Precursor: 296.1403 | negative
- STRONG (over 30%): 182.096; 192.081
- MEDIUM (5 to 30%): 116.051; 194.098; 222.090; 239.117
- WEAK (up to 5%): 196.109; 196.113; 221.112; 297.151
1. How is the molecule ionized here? [M-H]-
2. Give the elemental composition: C17H19N3O2
3. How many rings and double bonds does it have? 10
4. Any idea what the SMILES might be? CNC(=O)NC(=O)CNc1ccccc1Cc1ccccc1
5. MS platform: Bruker timsTOF Pro 2
6. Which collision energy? 40 eV
7. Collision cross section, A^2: 186.2
